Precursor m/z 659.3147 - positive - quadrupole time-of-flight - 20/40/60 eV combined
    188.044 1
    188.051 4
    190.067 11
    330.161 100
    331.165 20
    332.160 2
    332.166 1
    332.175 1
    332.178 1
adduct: [2M+H]+
neutral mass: 329.1540
formula: C18H20FN3O2
smiles: Cc1nc2cc(F)ccc2cc1C(=O)N1CC2OCCN(C)C2C1
